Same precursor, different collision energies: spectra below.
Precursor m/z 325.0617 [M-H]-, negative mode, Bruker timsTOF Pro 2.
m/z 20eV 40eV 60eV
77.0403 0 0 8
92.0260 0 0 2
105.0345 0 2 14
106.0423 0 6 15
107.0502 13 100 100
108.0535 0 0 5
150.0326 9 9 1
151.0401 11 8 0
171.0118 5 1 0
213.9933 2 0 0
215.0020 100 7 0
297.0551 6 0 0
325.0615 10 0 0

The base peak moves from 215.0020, C8H7O5S-, at the lowest energy to 107.0502, C7H7O-, at the highest.
1. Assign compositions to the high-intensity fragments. 215.0020 C8H7O5S-, 151.0401 C8H7O3-, 107.0502 C7H7O-, 105.0345 C7H5O-
2. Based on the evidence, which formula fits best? C12H14N4O5S
3. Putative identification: 3-[(1,5-dimethyl-1H-1,2,3-triazol-4-yl)sulfamoyl]-2-hydroxy-5-methylbenzoic acid
4. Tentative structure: Cc1cc(C(=O)O)c(O)c(S(=O)(=O)Nc2nnn(C)c2C)c1
